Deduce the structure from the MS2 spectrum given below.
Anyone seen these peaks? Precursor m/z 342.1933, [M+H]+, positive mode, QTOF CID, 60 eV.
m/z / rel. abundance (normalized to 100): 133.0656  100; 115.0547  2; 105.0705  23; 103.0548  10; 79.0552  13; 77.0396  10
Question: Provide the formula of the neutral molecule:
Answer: C18H23N5O2
Question: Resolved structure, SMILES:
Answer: C1CN(C(=O)CCn2cncn2)CCN1Cc1ccc2c(c1)CCO2
Question: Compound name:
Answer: 1-{4-[(2,3-dihydro-1-benzofuran-5-yl)methyl]piperazin-1-yl}-3-(1H-1,2,4-triazol-1-yl)propan-1-one
